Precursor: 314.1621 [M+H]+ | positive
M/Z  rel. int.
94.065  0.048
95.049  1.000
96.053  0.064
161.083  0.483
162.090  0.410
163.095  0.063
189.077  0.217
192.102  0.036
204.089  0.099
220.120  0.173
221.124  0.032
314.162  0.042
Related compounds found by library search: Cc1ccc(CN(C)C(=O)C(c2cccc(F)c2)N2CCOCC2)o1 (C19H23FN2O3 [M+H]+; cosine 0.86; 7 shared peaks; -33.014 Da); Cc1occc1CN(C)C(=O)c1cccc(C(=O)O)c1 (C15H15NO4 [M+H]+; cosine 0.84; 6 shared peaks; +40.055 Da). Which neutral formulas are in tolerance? C16H19N5O2 (+3.0 ppm), C11H20ClN9 (+5.8 ppm), C11H25FN3O4P (-5.9 ppm), C11H19F4N5O (+7.2 ppm); 27 CHNOPSFCl formulas within 10 ppm. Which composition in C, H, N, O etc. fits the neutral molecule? C16H19N5O2. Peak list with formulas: 220.120 C10H14N5O+, 204.089 C9H10N5O+, 189.077 C9H9N4O+, 161.083 C8H9N4+, 95.049 C6H7O+. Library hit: 2-{5,7-dimethyl-[1,2,4]triazolo[1,5-a]pyrimidin-6-yl}-N-methyl-N-[(5-methylfuran-2-yl)methyl]acetamide. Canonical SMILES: CN(Cc1ccc(C)o1)C(=O)Cc1c(C)nc2ncnn2c1C. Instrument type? Bruker timsTOF Pro 2. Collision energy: 40 eV. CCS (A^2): 175.9.
